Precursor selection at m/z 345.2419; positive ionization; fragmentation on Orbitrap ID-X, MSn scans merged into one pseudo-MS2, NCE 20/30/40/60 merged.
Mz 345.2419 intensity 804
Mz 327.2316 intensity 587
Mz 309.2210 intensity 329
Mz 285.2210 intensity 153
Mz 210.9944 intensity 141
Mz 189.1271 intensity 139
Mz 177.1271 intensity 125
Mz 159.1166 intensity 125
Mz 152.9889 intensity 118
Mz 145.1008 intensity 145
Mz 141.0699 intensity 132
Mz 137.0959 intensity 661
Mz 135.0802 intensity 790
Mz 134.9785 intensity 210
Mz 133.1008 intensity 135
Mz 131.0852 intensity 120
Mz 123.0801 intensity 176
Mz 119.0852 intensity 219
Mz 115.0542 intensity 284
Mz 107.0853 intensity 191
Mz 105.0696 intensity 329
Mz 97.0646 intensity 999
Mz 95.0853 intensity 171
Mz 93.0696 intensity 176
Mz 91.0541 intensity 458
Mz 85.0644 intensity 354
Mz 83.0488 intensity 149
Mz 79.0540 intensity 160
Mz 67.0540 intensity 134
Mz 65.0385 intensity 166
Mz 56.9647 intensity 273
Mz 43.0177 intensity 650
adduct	[M+H]+
candidate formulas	C12H30F2N6O3 (-0.4 ppm), C20H34F2S (-0.9 ppm), C16H33N4O2P (+1.5 ppm), C22H32O3 (-1.5 ppm), C17H32F4O2 (+2.3 ppm); 9 CHNOPSFCl formulas within 5 ppm
formula	C22H32O3
fragments	327.2316 C22H31O2+; 137.0959 C9H13O+; 135.0802 C9H11O+; 97.0646 C6H9O+; 43.0177 C2H3O+
neutral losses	H2O (water) to 327.2316
class	Pregnane steroids
smiles	O=C1C=C2C(C)CC3C(C(O)CC4(C)C(C(C)=O)CCC34)C2(C)CC1
name	medrysone
